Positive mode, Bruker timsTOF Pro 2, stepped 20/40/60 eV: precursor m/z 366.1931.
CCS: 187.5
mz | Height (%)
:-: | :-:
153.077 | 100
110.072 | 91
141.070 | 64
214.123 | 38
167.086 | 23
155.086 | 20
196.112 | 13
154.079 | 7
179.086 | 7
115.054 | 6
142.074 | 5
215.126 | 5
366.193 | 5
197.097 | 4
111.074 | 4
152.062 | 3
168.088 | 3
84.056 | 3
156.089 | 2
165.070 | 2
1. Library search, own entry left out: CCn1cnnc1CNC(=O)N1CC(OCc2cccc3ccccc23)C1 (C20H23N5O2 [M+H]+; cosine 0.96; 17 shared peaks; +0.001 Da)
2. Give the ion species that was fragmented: [M+H]+
3. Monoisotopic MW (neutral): 365.1852
4. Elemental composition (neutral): C20H23N5O2
5. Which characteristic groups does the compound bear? urea; benzene ring
6. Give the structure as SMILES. CC(NC(=O)N1CC(OCc2cccc3ccccc23)C1)c1nncn1C
